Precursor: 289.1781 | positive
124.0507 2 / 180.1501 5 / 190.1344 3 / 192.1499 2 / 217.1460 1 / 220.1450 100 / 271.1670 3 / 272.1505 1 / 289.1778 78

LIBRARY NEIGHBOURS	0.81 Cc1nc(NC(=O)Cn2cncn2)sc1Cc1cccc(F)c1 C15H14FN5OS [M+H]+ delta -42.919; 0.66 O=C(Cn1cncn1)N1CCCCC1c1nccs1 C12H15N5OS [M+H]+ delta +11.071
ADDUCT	[M+H]+
NEUTRAL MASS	288.1699
FORMULA	C14H20N6O
GROUPS	amide; pyrazole
SMILES	O=C(Cn1cncn1)Nc1cc(C2CCCCCC2)[nH]n1
NAME	N-(5-cycloheptyl-1H-pyrazol-3-yl)-2-(1H-1,2,4-triazol-1-yl)acetamide
INSTRUMENT	Bruker timsTOF Pro 2
COLLISION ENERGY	20 eV
CCS	176.1
